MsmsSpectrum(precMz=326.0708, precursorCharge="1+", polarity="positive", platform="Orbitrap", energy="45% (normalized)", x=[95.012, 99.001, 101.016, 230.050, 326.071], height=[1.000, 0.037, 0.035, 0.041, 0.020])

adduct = [M+H]+
formula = C15H11N5O2S
smiles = Cc1nnc2sc(-c3ccc(NC(=O)c4ccco4)cc3)nn12
